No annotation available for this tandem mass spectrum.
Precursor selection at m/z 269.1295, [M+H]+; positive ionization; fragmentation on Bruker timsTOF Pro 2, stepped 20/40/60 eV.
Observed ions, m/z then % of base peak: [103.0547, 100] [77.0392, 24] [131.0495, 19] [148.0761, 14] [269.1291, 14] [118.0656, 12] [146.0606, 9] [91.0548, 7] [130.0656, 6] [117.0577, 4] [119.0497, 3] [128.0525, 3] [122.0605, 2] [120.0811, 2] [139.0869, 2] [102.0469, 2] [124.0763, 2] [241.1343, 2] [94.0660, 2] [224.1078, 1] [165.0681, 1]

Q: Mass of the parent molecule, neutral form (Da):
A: 268.1212
Q: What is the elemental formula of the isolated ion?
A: C16H17N2O2+
Q: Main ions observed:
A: 148.0761 C9H10NO+, 131.0495 C9H7O+, 118.0656 C8H8N+, 103.0547 C8H7+, 77.0392 C6H5+
Q: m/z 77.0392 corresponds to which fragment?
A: C6H5+
Q: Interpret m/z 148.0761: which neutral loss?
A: C7H7NO
Q: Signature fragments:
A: 91.0548 = benzyl/tropylium; 77.0392 = phenyl
Q: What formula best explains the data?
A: C16H16N2O2
Q: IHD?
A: 10
Q: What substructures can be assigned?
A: amide, benzene ring
Q: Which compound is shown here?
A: N-(4,5,6,7-tetrahydro-1,2-benzoxazol-3-yl)bicyclo[4.2.0]octa-1,3,5-triene-7-carboxamide
Q: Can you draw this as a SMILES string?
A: c1cccc2c1CC2C(=O)Nc1noc2c1CCCC2
